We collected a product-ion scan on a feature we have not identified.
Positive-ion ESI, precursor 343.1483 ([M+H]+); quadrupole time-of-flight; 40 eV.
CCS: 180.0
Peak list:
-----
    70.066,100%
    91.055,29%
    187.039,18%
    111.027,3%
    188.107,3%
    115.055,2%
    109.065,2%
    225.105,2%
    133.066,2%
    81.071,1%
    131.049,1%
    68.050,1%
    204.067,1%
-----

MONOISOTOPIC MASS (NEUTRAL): 342.1402
Calculated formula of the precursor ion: C19H23N2O2S+
What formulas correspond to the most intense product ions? 91.055 C7H7+, 70.066 C4H8N+
Annotation, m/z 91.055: C7H7+
Elemental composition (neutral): C19H22N2O2S
How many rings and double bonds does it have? 10
Groups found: amide; benzene ring; pyrrolidine; thiophene
Give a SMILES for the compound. O=C(NCCc1cccs1)C1CCCN1C(=O)Cc1ccccc1
